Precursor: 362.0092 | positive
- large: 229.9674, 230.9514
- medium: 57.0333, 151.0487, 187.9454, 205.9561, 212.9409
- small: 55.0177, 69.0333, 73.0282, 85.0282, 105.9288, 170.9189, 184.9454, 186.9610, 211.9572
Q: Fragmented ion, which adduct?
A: [M+H]+
Q: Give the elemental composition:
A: C10H12BrN5O5
Q: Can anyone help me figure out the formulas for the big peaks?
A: 229.9674 C5H5BrN5O+; 212.9409 C5H2BrN4O+; 151.0487 C5H5N5O+; 57.0333 C3H5O+; 55.0177 C3H3O+
Q: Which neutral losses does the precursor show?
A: C5H8O4 (an anhydropentose) to 229.9674
Q: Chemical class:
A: Nucleosides, nucleotides, and analogues > Purine nucleosides
Q: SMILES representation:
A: Brc1nc2c(=O)nc(N)[nH]c2n1C1OC(CO)C(O)C1O
Q: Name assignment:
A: 8-Bromoguanosine
Q: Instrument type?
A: Orbitrap ID-X
Q: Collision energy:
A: NCE 60%
